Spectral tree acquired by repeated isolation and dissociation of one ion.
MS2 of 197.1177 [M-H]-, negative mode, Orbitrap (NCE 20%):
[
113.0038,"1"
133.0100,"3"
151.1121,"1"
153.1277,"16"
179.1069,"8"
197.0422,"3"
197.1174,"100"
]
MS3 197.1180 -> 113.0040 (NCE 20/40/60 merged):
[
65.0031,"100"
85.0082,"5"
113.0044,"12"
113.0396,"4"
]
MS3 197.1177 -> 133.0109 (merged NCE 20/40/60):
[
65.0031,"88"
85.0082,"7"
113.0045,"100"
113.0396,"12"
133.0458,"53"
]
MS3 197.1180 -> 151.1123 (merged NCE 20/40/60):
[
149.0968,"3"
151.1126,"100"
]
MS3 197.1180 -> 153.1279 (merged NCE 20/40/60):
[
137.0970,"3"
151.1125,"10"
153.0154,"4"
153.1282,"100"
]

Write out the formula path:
C11H17O3- -(CH2O2)-> C10H15O-
C11H17O3- -(CO2)-> C10H17O-
{"formula": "C11H18O3", "smiles": "O=C(O)C1CC(O)(C2CCCCC2)C1"}
